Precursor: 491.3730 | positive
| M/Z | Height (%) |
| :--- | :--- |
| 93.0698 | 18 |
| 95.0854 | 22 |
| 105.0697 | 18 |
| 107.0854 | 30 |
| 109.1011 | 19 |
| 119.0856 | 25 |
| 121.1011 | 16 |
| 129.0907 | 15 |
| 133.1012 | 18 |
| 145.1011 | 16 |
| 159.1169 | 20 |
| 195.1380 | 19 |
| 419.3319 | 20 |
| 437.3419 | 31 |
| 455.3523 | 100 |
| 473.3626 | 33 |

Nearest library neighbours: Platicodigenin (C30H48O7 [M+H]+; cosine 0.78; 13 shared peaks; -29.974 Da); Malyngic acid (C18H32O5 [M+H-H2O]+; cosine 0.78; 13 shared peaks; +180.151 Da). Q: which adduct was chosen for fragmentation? [M+H-H2O]+. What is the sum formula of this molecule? C30H52O6. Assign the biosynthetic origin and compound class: Terpenoids; Triterpenoids. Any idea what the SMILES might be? C1CC2C(C)(CC(O)C(O)C2(C)C)C2=C1C1(C)CCC(C(CO)CCC(O)C(C)(C)O)C1(C)C(O)C2. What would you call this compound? Fasciculol C. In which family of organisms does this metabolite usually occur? Strophariaceae. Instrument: Orbitrap ID-X, MSn scans merged into one pseudo-MS2. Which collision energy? merged NCE 15/20/40/60.
